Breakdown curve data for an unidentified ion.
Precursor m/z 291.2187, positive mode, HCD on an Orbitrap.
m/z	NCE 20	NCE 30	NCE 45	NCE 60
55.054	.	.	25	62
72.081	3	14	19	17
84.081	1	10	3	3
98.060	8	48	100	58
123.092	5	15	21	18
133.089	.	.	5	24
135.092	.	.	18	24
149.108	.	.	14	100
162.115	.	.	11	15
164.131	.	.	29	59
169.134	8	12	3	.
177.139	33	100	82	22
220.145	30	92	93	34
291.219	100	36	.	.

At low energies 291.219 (C16H27N4O+) dominates the spectrum; 149.108 (C9H13N2+) does so at high energies.
{"adduct": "[M+H]+", "fragments": "220.145 C12H18N3O+, 177.139 C11H17N2+, 169.134 C9H17N2O+, 164.131 C10H16N2+, 162.115 C10H14N2+, 149.108 C9H13N2+, 135.092 C8H11N2+, 133.089 C9H11N+", "formula": "C16H26N4O", "smiles": "CN(C)c1ccc(C(C)(C)CNC(=O)N2CCCC2)cn1"}
